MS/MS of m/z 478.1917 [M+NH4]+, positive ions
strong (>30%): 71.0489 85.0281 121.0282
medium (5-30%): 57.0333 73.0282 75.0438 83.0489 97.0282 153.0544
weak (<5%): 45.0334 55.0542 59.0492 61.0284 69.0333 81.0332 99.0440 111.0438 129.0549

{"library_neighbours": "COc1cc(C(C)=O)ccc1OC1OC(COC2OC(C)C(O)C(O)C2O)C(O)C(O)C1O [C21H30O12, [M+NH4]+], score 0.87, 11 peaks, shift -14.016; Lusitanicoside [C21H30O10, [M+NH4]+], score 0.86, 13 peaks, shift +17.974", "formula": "C20H28O12", "fragments": "121.0282 C7H5O2+, 85.0281 C4H5O2+, 71.0489 C4H7O+", "smiles": "COC(=O)c1ccccc1OC1OC(CO)C(O)C(O)C1OC1OC(C)C(O)C(O)C1O", "instrument": "Orbitrap ID-X", "collision_energy": "60% (normalized)"}
